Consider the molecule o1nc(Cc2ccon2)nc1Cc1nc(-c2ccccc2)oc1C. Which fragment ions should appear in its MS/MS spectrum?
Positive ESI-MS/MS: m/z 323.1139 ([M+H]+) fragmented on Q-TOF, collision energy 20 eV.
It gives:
124.0514 | 7
172.0764 | 68
200.0710 | 27
220.0711 | 3
295.1177 | 3
323.1139 | 100
CCS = 170.2
